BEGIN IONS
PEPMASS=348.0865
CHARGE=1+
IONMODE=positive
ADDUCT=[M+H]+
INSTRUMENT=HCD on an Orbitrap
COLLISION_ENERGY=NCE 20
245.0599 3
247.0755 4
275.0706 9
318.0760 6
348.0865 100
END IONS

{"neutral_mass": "347.0794", "formula": "C20H13NO5", "fragments": "318.0760 C19H12NO4+, 275.0706 C18H11O3+, 247.0755 C17H11O2+, 245.0599 C17H9O2+", "groups": "lactam; benzene ring", "smiles": "O=C1NCc2c1cc1ccc3c(c1c2-c1ccc2c(c1)OCO2)OCO3", "name": "Helioxanthin derivative 5-4-2"}
